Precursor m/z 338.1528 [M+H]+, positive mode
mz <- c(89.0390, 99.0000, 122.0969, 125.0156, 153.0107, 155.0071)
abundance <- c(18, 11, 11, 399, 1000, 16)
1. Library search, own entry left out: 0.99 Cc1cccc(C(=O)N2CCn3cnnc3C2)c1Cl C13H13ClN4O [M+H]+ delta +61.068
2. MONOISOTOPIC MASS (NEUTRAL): 337.1445
3. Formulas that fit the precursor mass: C17H16FN7 (+1.2 ppm), C14H17F2N7O (-2.2 ppm), C18H24ClNO3 (+3.1 ppm), C12H25ClN5O2P (+6.2 ppm), C14H28NO4PS (-6.4 ppm); 48 CHNOPSFCl formulas within 10 ppm
4. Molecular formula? C18H24ClNO3
5. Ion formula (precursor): C18H25ClNO3+
6. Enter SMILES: CCOC1CC(O)C12CCN(C(=O)c1cccc(Cl)c1C)CC2
7. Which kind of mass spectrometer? Bruker timsTOF Pro 2
8. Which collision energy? 40 eV
9. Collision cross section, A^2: 181.1
